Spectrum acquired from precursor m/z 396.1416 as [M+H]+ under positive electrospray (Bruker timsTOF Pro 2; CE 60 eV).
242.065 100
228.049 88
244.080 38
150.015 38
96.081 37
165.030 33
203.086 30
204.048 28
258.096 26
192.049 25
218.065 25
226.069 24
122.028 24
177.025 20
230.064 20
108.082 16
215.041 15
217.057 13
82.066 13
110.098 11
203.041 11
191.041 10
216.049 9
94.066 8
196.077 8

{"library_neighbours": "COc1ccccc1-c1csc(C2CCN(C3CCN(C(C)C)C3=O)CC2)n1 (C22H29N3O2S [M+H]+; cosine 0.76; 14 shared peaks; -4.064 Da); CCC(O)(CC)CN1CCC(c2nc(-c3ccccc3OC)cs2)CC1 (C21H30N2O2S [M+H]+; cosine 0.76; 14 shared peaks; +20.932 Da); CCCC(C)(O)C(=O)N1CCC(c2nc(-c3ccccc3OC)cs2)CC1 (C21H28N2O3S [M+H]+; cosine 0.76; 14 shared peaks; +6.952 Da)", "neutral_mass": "395.1337", "formula": "C18H25N3O3S2", "fragments": "258.096 C15H16NOS+; 244.080 C14H14NOS+; 242.065 C14H12NOS+; 228.049 C13H10NOS+; 218.065 C12H12NOS+; 204.048 C11H10NOS+; 192.049 C10H10NOS+; 96.081 C6H10N+", "smiles": "COc1ccccc1-c1csc(C2CCN(CCNS(C)(=O)=O)CC2)n1"}
